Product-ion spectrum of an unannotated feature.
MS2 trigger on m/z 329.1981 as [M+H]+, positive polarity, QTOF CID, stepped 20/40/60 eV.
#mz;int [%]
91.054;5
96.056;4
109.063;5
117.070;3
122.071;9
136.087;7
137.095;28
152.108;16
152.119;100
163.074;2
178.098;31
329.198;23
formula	C18H24N4O2
smiles	CC(C)(C)c1ccc(NC(=O)NC(CO)Cc2ccccc2)nn1
